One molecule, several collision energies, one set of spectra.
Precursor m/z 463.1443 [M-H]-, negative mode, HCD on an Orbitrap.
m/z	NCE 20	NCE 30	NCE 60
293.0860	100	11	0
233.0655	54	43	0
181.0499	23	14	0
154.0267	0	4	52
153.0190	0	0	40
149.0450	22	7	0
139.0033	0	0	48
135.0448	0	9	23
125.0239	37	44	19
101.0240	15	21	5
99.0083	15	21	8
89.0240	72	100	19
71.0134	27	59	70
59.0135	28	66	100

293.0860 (C11H17O9-) dominates at low energy and 59.0135 (C2H3O2-) at high energy.
1. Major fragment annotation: 293.0860 C11H17O9-, 233.0655 C9H13O7-, 181.0499 C9H9O4-, 154.0267 C7H6O4-, 153.0190 C7H5O4-, 149.0450 C5H9O5-, 139.0033 C6H3O4-, 135.0448 C8H7O2-
2. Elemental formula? C19H28O13
3. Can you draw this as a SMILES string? COc1cc(OC2OC(COC3OCC(O)(CO)C3O)C(O)C(O)C2O)cc(OC)c1O
